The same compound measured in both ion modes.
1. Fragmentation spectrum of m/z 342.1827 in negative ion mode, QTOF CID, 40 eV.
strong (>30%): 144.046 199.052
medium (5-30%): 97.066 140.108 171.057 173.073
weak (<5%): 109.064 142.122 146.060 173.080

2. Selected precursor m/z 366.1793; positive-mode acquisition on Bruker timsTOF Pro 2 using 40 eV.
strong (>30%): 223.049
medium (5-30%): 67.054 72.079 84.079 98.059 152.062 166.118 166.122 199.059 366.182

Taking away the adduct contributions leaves 343.1900 from 342.1827 as [M-H]-; 343.1901 from 366.1793 as [M+Na]+.
1. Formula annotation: C19H25N3O3
2. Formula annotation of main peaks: from the [M+Na]+ precursor, 223.049 C11H8N2NaO2+, 166.122 C10H16NO+, 84.079 C5H10N+, 72.079 C4H10N+, 67.054 C5H7+
3. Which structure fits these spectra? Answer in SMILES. CN(CC1CCCCC1O)C(=O)NCc1cc(=O)[nH]c2ccccc12
